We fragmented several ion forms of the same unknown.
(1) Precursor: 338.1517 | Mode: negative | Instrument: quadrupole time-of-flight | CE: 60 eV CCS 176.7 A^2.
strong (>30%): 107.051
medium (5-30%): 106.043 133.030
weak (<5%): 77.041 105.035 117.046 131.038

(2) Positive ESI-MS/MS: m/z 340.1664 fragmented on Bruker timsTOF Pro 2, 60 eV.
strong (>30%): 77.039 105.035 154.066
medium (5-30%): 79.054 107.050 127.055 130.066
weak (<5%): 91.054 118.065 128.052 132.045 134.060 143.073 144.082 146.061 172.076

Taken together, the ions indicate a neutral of 339.1590 from 338.1517 as [M-H]-; 339.1591 from 340.1664 as [M+H]+.
1. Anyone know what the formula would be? C19H21N3O3
2. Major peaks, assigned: from the [M-H]- precursor, 133.030 C8H5O2-; 107.051 C7H7O-; 77.041 C6H5-
3. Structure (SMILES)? NC(=O)c1ccccc1N1CCC(NC(=O)Cc2ccccc2O)C1
